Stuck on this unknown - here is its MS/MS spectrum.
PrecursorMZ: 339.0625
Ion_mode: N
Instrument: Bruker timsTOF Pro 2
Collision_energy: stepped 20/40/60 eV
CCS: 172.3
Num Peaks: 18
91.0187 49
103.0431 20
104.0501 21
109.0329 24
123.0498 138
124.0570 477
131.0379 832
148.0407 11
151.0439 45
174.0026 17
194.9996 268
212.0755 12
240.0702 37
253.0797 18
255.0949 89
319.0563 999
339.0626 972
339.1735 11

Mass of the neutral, [M-H]- basis: 339.0625 + 1.0073 = 340.0698 Da
Mass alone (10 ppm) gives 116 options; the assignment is C15H14F2N2O3S, error +1.3 ppm, RDBE 9.
Working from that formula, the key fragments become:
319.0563 C15H12FN2O3S-, loss of hydrogen fluoride (FH)
131.0379 C8H5NO-, loss of C7H8F2NO2S
124.0570 C7H7FN-, loss of C8H6FNO3S
Taken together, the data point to CC(=O)Nc1cc(S(=O)(=O)Nc2ccc(C)c(F)c2)ccc1F (C15H14F2N2O3S).
